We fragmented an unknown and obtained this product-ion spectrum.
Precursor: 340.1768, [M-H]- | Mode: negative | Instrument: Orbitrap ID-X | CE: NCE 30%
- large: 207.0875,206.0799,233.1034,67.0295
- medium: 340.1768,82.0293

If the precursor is [M-H]-, then M = 340.1768 + 1.0073 = 341.1841 Da.
Formula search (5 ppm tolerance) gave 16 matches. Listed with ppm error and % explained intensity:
C13H23F4N5O +0.6 ppm, 100%
C13H24ClN9 -0.7 ppm, 94%
C18H23N5O2 -3.2 ppm, 100%
C10H25ClFN9O -4.1 ppm, 100%
Parsimony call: C18H23N5O2 (-3.2 ppm, RDBE 10) beats C13H23F4N5O, which covers the fragments equally but needs more heteroatom kinds.
Working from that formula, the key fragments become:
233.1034 C11H13N4O2-, loss of C7H9N
207.0875 C9H11N4O2-, loss of C9H11N
206.0799 C9H10N4O2-, loss of C9H12N
82.0293 C4H4NO-, loss of C14H18N4O
67.0295 C3H3N2-, loss of C15H19N3O2
The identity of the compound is Cc1ccc(N2CCN(CC(=O)NCCCn3ccnc3)C2=O)cc1, formula C18H23N5O2.
